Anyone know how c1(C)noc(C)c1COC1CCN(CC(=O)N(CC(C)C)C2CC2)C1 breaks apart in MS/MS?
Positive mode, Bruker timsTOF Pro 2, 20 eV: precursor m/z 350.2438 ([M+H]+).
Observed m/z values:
98.061 2 C5H8NO+
100.077 7 C5H10NO+
110.061 15 C6H8NO+
209.129 39 C11H17N2O2+
221.166 3 C13H21N2O+
239.177 42 C13H23N2O2+
241.192 100 C13H25N2O2+
350.244 77 C19H32N3O3+
Ion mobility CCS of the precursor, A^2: 186.5
